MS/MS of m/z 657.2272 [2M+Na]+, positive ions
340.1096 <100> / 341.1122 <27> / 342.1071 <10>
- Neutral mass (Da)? 317.1198
- Predicted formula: C16H19N3O2S
- The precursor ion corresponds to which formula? C32H38N6NaO4S2+
- Which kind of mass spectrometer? Bruker timsTOF Pro 2
- Collision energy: 40 eV
- Collision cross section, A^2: 255.1
